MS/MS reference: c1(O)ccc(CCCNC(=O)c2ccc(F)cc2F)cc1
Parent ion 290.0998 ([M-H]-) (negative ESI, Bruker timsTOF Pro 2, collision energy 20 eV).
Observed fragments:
+++ (>30%): 176.072
++ (5-30%): 113.021 119.050 290.101
+ (<5%): 93.015
